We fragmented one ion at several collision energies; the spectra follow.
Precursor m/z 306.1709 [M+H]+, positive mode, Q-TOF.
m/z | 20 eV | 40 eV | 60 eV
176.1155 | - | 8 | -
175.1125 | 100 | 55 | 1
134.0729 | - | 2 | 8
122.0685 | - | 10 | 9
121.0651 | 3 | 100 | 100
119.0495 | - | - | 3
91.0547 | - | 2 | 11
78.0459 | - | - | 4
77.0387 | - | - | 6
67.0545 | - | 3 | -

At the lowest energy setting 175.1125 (C12H15O+) is the base peak; at the highest, 121.0651 (C8H9O+) is.
formula: C17H23NO4
smiles: C1CCCC1(C(=O)NC(C)C(=O)OC)c1ccc(OC)cc1
